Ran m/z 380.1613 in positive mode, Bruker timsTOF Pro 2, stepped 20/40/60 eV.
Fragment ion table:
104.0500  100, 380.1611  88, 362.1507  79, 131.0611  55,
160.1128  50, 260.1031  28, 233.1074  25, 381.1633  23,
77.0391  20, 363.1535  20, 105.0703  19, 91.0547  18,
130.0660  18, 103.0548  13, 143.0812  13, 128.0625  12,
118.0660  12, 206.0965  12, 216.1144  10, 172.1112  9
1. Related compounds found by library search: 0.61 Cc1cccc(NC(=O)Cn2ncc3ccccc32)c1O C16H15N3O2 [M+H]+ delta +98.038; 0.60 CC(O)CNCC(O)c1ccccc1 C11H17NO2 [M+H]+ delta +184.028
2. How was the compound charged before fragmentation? [M+H]+
3. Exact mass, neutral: 379.1532
4. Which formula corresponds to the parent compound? C21H21N3O4
5. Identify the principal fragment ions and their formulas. 362.1507 C21H20N3O3+; 260.1031 C13H14N3O3+; 160.1128 C11H14N+; 131.0611 C8H7N2+; 104.0500 C7H6N+
6. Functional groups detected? amide, benzene ring, morpholine
7. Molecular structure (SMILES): c1ccccc1-c1nn(CC(=O)N2CC(C)OC(c3ccccc3)C2)c(=O)o1
